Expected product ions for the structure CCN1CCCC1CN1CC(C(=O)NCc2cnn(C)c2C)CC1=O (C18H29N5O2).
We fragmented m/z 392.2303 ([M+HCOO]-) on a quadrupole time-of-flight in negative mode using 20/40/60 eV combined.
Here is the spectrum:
- faint, <5%: 206.0926
- moderate, 5-30%: 98.0246 238.1558
- intense, >30%: 346.2247
Ion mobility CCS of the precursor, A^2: 197.8
